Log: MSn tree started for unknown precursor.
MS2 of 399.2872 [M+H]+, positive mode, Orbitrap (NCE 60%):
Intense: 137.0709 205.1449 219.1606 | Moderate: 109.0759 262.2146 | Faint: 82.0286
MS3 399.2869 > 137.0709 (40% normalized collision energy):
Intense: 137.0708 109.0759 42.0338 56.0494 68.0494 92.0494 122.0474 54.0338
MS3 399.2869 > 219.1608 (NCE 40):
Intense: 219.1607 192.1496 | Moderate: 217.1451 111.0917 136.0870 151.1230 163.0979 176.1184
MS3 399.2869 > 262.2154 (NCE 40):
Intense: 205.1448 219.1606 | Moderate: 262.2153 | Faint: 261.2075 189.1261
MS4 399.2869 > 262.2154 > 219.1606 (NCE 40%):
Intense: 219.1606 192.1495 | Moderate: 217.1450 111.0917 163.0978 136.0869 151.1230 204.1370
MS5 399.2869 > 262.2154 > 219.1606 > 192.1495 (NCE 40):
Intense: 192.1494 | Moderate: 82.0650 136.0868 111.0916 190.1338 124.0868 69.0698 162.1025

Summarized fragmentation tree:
C22H35N6O+ -(C15H26N4)-> C7H9N2O+
C22H35N6O+ -(C10H16N2O)-> C12H19N4+
{"formula": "C22H34N6O", "smiles": "CCc1nn(C)cc1C(=O)N(Cc1cc(C)nc(N2CCCCC2)n1)CC(C)C"}
